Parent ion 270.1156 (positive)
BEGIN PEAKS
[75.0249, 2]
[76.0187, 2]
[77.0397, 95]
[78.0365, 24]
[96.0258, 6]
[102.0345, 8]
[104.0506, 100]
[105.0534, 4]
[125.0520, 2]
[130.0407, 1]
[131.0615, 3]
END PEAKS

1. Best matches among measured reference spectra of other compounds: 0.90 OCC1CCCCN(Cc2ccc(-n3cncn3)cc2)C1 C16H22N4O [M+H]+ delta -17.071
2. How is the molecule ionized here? [M+H]+
3. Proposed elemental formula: C14H12FN5
4. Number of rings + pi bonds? 11
5. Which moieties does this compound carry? benzene ring; pyridine; aryl fluoride
6. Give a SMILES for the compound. Fc1cccnc1NCc1ccc(-n2cncn2)cc1
7. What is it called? 3-fluoro-N-{[4-(1H-1,2,4-triazol-1-yl)phenyl]methyl}pyridin-2-amine
8. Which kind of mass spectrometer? Bruker timsTOF Pro 2
9. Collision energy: 60 eV
10. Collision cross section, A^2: 163.2
